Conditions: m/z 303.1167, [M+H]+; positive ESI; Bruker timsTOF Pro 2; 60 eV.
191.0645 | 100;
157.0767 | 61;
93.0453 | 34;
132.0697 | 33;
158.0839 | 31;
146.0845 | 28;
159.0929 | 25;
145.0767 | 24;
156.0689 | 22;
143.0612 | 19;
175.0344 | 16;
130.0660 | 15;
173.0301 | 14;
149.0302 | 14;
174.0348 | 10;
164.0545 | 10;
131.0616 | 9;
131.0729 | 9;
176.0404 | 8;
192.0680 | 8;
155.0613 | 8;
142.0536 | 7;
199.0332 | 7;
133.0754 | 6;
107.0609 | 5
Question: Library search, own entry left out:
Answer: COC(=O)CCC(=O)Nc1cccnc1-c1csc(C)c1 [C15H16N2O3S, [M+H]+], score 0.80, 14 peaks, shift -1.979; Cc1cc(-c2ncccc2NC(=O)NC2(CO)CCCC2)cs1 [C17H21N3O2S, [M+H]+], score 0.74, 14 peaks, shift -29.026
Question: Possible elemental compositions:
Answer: C11H21F3N2S2 (-1.3 ppm), C10H17F3N2O5 (+1.5 ppm), C16H18N2O2S (+1.7 ppm), C13H22ClF3S (+3.8 ppm), C12H18N2O7 (-6.5 ppm); 49 CHNOPSFCl formulas within 10 ppm
Question: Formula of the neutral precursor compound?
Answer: C16H18N2O2S
Question: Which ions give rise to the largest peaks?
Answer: 191.0645 C10H11N2S+; 159.0929 C10H11N2+; 157.0767 C10H9N2+; 156.0689 C10H8N2+; 146.0845 C9H10N2+; 145.0767 C9H9N2+; 132.0697 C8H8N2+; 93.0453 C5H5N2+
Question: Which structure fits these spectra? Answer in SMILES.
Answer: Cc1cc(-c2ncccc2NC(=O)C2CCOCC2)cs1
